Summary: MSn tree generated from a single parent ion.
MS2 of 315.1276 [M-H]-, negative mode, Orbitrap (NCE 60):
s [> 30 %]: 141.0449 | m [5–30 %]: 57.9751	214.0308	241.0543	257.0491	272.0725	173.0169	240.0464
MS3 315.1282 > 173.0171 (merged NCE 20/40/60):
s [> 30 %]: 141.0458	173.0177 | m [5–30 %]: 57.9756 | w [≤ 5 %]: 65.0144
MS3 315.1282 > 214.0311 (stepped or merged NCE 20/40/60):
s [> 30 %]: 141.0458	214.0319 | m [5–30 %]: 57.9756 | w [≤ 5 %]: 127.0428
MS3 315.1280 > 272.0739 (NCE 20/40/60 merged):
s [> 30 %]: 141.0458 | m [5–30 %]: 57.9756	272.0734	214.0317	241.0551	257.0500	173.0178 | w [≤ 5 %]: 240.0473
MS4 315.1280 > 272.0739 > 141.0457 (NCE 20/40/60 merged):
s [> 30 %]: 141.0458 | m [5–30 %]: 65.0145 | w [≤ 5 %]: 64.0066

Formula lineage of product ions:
C16H19N4OS- -(C3H7)-> C13H12N4OS-
Question: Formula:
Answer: C16H20N4OS
Question: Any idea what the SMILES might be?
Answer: COCCn1c(SC(C)C)nnc1-c1c[nH]c2ccccc12
